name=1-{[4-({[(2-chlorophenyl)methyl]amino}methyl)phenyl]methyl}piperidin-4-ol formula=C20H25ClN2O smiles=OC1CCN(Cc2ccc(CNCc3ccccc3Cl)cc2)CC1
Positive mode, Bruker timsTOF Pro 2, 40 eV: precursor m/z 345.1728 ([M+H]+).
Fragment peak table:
105.0700:13 118.0657:3 119.0732:7 125.0157:100 139.0316:5 152.0270:4 204.1385:3 244.0893:22
